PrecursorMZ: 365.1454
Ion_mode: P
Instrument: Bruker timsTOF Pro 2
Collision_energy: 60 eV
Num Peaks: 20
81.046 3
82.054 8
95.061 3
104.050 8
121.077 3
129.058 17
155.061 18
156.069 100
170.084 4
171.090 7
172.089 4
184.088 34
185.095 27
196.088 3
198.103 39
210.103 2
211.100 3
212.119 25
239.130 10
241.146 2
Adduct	[M+H]+
Neutral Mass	364.1369
Formula	C17H21FN4O2S
Smiles	O=S(=O)(CCCF)N1CCN(c2ccnc(-c3ccccc3)n2)CC1
Name	4-[4-(3-fluoropropanesulfonyl)piperazin-1-yl]-2-phenylpyrimidine
